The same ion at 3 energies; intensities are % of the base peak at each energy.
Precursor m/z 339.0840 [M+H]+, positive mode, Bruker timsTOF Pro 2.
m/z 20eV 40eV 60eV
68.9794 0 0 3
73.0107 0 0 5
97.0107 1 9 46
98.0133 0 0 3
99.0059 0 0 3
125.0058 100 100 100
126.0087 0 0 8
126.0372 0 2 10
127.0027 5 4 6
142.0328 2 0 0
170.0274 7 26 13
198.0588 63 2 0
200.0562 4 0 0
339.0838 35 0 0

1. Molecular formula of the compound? C15H18N2O3S2
2. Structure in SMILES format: CCOC(=O)c1sc(C(C)NC(=O)c2cscc2C)nc1C
